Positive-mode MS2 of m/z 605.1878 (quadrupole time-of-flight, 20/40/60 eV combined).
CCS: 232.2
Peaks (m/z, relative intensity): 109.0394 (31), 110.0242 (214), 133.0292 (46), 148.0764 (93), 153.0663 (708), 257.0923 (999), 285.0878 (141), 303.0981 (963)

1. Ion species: [2M+H]+
2. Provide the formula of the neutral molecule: C15H14N2O5
3. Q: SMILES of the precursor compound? Cc1ocnc1C(=O)N1CCOc2ccccc2C1C(=O)O
